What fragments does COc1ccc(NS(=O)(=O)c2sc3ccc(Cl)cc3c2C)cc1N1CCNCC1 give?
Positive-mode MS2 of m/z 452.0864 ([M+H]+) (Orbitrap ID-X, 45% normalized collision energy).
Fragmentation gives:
abundant (over 30%) at m/z 192.1134 [C10H14N3O+]	207.1370.
less abundant (5 to 30%) at m/z 149.0710 [C8H9N2O+]	163.0867 [C9H11N2O+]	164.0946	165.1024 [C9H13N2O+].
low abundance (up to 5%) at m/z 58.0650 [C3H8N+]	85.0759 [C4H9N2+]	136.0756 [C8H10NO+]	137.0709 [C7H9N2O+]	150.0788	151.0867 [C8H11N2O+]	161.0711 [C9H9N2O+]	176.1185 [C10H14N3+]	206.1292 [C11H16N3O+].
